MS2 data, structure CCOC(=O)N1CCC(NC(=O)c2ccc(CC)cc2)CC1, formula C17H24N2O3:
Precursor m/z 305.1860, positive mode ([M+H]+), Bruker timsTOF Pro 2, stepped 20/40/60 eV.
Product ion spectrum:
77.040  6, 79.056  9, 103.055  8, 105.071  17, 133.066  100, 259.145  4
CCS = 177.4
